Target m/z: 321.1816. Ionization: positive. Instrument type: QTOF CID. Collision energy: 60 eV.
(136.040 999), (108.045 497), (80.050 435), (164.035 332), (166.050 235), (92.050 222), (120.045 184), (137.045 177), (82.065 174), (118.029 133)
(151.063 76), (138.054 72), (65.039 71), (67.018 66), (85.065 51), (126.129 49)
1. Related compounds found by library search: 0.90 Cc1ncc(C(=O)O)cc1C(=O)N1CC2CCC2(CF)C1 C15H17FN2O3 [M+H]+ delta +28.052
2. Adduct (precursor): [M+H]+
3. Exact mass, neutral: 320.1736
4. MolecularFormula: C17H24N2O4
5. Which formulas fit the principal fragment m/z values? 166.050 C8H8NO3+; 164.035 C8H6NO3+; 136.040 C7H6NO2+; 120.045 C7H6NO+; 108.045 C6H6NO+; 92.050 C6H6N+; 82.065 C5H8N+; 80.050 C5H6N+
6. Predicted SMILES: O=C(c1cc(C(=O)O)cnc1C)N1CCCC1(CCC)COC
7. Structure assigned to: 5-[2-(methoxymethyl)-2-propylpyrrolidine-1-carbonyl]-6-methylpyridine-3-carboxylic acid
